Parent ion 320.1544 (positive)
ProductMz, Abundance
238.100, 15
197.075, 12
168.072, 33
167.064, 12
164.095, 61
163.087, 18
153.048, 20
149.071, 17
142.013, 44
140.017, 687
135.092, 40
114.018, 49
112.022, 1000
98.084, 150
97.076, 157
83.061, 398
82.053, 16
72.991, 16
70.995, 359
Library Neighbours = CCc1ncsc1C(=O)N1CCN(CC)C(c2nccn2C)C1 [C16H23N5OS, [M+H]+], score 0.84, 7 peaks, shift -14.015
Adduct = [M+H]+
Neutral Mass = 319.1467
Formula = C15H21N5OS
Groups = amide; tertiary amine; piperazine; imidazole; thiazole
Smiles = Cc1nc(C)c(C(=O)N2CCN(C)C(c3nccn3C)C2)s1
Instrument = Bruker timsTOF Pro 2
Collision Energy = 60 eV
Ccs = 172.6
